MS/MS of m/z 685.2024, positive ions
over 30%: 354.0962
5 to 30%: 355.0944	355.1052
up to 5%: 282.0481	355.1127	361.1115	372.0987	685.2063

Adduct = [2M+Na]+
Neutral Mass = 331.1054
Formula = C15H19F2NO3S
Instrument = Bruker timsTOF Pro 2
Collision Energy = stepped 20/40/60 eV
Ccs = 246.4
